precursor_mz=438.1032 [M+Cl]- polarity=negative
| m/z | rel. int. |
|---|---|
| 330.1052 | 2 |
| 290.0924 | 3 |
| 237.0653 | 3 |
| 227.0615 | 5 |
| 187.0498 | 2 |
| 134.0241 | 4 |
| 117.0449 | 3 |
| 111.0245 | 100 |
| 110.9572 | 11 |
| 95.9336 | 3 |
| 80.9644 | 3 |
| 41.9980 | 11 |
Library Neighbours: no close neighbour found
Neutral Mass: 403.1332
Formula: C23H18FN3O3
Fragments: 41.9980 CNO-
Smiles: CC(Oc1ccccc1F)C(=O)Nc1ccc(-c2nc(-c3ccccc3)no2)cc1
Instrument: Orbitrap ID-X
Collision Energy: NCE 60%
